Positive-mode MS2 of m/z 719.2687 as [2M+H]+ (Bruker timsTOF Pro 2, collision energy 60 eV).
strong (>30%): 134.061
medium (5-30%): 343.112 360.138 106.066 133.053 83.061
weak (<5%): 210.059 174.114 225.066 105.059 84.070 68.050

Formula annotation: C18H21N3O3S. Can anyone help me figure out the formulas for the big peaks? 134.061 C8H8NO+, 106.066 C7H8N+, 83.061 C4H7N2+. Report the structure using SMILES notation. NC(=O)c1ccc(CNC2CCN(S(=O)(=O)c3ccccc3)C2)cc1.
